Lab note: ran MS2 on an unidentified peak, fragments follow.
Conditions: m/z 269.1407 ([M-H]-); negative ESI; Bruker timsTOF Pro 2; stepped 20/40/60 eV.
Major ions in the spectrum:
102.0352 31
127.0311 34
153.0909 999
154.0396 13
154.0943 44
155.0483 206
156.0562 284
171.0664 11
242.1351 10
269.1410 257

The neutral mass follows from [M-H]- as 269.1407 + 1.0073 = 270.1480 Da.
Taking C15H18N4O from the 16 candidates at 10 ppm (-0.3 ppm error, RDBE 9).
Reading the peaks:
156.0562 C9H6N3-, loss of C6H11NO
153.0909 C7H11N3O-, loss of C8H6N
102.0352 C7H4N-, loss of C8H13N3O
Hence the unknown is CC(C)CCc1nnc(NCc2ccc(C#N)cc2)o1, corresponding to C15H18N4O.
